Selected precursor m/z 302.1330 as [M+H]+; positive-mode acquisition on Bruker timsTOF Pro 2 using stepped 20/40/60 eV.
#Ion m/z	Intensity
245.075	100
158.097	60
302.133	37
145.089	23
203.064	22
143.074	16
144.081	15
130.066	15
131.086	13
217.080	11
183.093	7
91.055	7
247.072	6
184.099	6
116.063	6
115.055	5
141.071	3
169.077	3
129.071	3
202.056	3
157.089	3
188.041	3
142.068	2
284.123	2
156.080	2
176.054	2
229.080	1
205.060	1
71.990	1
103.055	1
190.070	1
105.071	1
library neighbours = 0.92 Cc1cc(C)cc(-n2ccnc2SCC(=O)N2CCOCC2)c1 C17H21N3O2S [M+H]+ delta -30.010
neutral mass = 301.1249
formula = C16H19N3OS
smiles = c1(C)cc(C)cc(-n2ccnc2SCC(=O)NC2CC2)c1
